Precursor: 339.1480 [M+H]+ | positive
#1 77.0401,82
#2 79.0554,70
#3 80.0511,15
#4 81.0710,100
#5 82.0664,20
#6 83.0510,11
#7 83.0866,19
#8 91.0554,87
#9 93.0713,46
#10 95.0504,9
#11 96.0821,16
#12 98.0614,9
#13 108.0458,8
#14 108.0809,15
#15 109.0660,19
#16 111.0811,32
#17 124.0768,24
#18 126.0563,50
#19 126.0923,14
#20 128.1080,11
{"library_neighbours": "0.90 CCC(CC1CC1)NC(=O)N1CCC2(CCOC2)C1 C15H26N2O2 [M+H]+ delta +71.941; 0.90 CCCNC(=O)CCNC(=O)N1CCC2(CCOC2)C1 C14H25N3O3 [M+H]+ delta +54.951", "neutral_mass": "338.1397", "formula": "C17H23ClN2O3", "fragments": "91.0554 C7H7+, 81.0710 C6H9+, 77.0401 C6H5+", "diagnostic_ions": "77.0401 = phenyl", "name": "N-[(2S)-2-(4-chlorophenoxy)propyl]-2-oxa-7-azaspiro[4.4]nonane-7-carboxamide", "smiles": "CC(CNC(=O)N1CCC2(CCOC2)C1)Oc1ccc(Cl)cc1", "instrument": "Bruker timsTOF Pro 2", "collision_energy": "60 eV", "ccs": "186.6"}
